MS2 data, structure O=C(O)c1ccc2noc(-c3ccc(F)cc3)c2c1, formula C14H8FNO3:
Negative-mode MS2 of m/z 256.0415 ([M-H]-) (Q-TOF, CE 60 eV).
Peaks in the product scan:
88.019; 2 = C6H2N-
135.025; 4
137.027; 8
157.033; 9
162.035; 33 = C12H4N-
163.042; 24 = C12H5N-
182.041; 100 = C12H5FN-
186.037; 5
190.030; 4 = C13H4NO-
210.036; 56 = C13H5FNO-
